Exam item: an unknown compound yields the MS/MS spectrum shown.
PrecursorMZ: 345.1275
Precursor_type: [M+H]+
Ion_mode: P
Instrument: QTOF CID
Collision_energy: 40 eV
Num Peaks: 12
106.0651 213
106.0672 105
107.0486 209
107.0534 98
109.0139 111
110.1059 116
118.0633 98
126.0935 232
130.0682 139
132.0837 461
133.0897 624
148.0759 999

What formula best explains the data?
C18H20N2O3S
Top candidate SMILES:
CC(=O)Nc1cc(S(=O)(=O)NC2CC2c2ccccc2)ccc1C
Assigned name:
N-{2-methyl-5-[(2-phenylcyclopropyl)sulfamoyl]phenyl}acetamide
